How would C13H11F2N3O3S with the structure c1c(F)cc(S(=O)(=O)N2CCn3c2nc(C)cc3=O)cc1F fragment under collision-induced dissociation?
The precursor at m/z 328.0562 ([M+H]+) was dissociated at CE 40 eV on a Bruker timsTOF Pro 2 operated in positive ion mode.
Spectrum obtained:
peak_mz: 150.0667; 124.0636; 108.0563
Height: 100.0; 8.5; 2.9
ion: C7H8N3O+; C6H8N2O+; -
CCS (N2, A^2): 167.1
